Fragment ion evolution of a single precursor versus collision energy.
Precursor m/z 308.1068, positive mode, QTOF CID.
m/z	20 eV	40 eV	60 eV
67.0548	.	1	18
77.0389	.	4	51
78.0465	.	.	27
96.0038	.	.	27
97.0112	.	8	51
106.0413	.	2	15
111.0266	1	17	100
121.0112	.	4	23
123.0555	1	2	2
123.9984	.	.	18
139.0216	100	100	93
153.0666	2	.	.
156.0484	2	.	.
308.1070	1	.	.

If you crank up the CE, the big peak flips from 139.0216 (C7H7OS+) to 111.0266 (C6H7S+).
Question: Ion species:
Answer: [M+H]+
Question: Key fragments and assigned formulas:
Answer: 139.0216 C7H7OS+; 121.0112 C7H5S+; 111.0266 C6H7S+; 106.0413 C5H4N3+; 97.0112 C5H5S+; 96.0038 C5H4S+; 67.0548 C5H7+
Question: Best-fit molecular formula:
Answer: C14H17N3O3S
Question: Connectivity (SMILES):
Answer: CCc1ccsc1C(=O)NC1(c2ncon2)CCOCC1
Question: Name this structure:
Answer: 3-ethyl-N-[4-(1,2,4-oxadiazol-3-yl)oxan-4-yl]thiophene-2-carboxamide
